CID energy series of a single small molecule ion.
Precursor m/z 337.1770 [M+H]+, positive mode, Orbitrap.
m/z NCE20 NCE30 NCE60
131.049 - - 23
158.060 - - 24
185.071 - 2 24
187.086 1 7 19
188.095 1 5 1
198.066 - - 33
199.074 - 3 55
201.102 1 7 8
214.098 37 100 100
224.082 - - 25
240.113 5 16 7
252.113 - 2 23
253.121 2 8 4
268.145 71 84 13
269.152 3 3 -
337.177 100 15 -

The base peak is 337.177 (C18H21N6O+) when the collision energy is low and 214.098 (C12H12N3O+) when it is high.
Fragment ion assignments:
268.145 C16H18N3O+, 252.113 C15H14N3O+, 240.113 C14H14N3O+, 224.082 C13H10N3O+, 214.098 C12H12N3O+, 198.066 C11H8N3O+, 187.086 C11H11N2O+, 185.071 C11H9N2O+
Neutral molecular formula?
C18H20N6O
Enter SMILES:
COc1ccccc1-c1ccc(N2CCC(n3ccnn3)CC2)nn1
